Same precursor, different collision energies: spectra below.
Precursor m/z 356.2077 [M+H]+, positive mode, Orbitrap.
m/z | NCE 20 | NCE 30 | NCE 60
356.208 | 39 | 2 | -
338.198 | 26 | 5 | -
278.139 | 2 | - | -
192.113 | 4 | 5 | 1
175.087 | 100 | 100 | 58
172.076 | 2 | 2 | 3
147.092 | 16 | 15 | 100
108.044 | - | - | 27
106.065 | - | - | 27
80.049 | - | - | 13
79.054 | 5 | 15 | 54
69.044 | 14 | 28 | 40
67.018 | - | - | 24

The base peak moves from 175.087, C10H11N2O+, at the lowest energy to 147.092, C9H11N2+, at the highest.
Q: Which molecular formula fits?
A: C19H25N5O2
Q: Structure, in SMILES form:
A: Cc1nc(C2CC2)nc(C)c1C(=O)NC1CC(Cn2cccn2)CC1O
